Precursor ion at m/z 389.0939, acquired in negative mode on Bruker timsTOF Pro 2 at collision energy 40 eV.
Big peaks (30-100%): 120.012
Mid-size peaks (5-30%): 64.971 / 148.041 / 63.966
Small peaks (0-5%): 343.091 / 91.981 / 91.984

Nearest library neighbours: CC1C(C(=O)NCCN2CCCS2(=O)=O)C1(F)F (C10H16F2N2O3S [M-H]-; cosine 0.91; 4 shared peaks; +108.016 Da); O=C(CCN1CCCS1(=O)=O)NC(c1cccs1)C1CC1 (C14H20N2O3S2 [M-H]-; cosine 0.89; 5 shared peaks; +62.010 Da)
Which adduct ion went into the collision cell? [M+HCOO]-
Formula: C15H21ClN2O3S
What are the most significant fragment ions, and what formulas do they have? 343.091 C15H20ClN2O3S-, 120.012 C3H6NO2S-, 91.981 CH2NO2S-, 64.971 HO2S-
State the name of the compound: N-[2-(3-chlorophenyl)propan-2-yl]-3-(1,1-dioxo-1lambda6,2-thiazolidin-2-yl)propanamide
Connectivity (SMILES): CC(C)(NC(=O)CCN1CCCS1(=O)=O)c1cccc(Cl)c1
